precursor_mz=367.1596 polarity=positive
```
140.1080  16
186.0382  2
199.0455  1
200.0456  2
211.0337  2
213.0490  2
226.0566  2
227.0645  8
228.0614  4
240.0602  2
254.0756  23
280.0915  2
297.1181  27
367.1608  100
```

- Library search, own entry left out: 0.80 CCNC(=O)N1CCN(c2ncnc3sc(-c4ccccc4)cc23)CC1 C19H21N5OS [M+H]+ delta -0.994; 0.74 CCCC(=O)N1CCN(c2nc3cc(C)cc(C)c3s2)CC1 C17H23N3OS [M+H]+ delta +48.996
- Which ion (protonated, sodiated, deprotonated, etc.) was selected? [M+H]+
- What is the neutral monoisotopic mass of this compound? 366.1514
- Based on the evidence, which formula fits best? C20H22N4OS
- SMILES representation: CC(C)C(=O)N1CCN(c2ncnc3sc(-c4ccccc4)cc23)CC1
- Which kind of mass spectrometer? Bruker timsTOF Pro 2
- Energy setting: stepped 20/40/60 eV
- Collision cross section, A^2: 195.6
